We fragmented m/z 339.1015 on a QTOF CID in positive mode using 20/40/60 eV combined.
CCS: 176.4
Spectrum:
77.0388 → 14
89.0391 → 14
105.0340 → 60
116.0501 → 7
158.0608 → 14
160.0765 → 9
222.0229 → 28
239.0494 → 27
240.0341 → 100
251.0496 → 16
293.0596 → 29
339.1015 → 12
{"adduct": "[M+H]+", "candidate_formulas": "C15H18N2O5S (+1.7 ppm), C10H13F3N6O4 (-2.4 ppm), C15H15FN2O6 (+8.3 ppm); 95 CHNOPSFCl formulas within 10 ppm", "formula": "C15H18N2O5S", "fragments": "293.0596 C13H13N2O4S+, 239.0494 C10H11N2O3S+, 222.0229 C10H8NO3S+", "neutral_losses": "C2H6O (ethanol) to 293.0596", "smiles": "CCOC(=O)CCNS(=O)(=O)c1nc(C)oc1-c1ccccc1"}
